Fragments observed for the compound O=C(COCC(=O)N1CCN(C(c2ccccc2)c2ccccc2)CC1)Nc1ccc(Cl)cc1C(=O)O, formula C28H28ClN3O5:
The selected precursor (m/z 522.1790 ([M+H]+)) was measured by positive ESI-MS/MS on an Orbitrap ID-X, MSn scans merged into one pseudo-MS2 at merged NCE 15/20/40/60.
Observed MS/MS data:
dominant, 30-100%: 152.0621, 165.0700 [C13H9+], 167.0857 [C13H11+]
intermediate, 5-30%: 128.0622 [C10H8+], 150.0465, 163.0543 [C13H7+], 164.0622 [C13H8+], 166.0779 [C13H10+]
minor, 0-5%: 115.0543 [C9H7+], 126.0465 [C10H6+], 139.0543, 141.0700 [C11H9+]
